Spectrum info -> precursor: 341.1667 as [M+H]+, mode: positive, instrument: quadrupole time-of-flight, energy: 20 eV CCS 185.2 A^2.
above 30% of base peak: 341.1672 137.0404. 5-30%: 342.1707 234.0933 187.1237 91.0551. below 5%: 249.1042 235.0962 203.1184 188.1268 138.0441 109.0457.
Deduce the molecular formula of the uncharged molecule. C20H21FN2O2. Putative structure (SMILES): Cc1ccc(C(=O)N2CCC(C(=O)NCc3ccccc3)C2)cc1F.
